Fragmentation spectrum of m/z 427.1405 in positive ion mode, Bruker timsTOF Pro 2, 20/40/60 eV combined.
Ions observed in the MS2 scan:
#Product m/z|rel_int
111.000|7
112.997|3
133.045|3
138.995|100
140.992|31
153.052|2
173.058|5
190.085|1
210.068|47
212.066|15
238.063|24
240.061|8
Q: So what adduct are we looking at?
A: [M+H]+
Q: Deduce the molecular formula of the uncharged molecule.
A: C21H22ClF3N2O2
Q: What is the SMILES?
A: CC(NC(=O)C(NC(=O)c1ccccc1Cl)C(C)C)c1cccc(C(F)(F)F)c1
